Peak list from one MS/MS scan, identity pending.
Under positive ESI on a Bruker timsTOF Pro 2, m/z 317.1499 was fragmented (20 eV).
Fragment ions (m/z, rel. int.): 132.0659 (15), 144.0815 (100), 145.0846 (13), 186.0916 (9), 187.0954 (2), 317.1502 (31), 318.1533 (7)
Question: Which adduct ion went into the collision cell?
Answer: [M+H]+
Question: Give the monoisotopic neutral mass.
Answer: 316.1423
Question: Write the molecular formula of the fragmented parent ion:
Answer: C17H21N2O4+
Question: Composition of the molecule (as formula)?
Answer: C17H20N2O4
Question: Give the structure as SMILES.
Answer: Cn1cc(CCC(=O)N2CCOC(C(=O)O)C2)c2ccccc21
